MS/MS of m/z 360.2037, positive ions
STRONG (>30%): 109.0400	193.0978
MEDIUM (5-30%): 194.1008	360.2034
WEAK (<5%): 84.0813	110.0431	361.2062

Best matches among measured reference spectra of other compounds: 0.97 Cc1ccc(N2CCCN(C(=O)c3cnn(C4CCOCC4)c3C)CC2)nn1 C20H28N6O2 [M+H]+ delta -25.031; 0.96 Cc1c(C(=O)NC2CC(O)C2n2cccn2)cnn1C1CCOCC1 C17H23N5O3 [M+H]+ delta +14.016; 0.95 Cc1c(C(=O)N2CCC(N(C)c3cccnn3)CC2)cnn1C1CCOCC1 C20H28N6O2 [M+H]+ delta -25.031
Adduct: [M+H]+
What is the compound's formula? C18H25N5O3
Assign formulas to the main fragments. 193.0978 C10H13N2O2+; 109.0400 C5H5N2O+
Total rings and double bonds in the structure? 9
Q: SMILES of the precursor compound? Cc1c(C(=O)NC2CCCC2Oc2cn[nH]c2)cnn1C1CCOCC1
Identify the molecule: 5-methyl-1-(oxan-4-yl)-N-[(1S,2R)-2-(1H-pyrazol-4-yloxy)cyclopentyl]-1H-pyrazole-4-carboxamide
Which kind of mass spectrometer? Bruker timsTOF Pro 2
Energy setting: stepped 20/40/60 eV
Collision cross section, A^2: 190.2
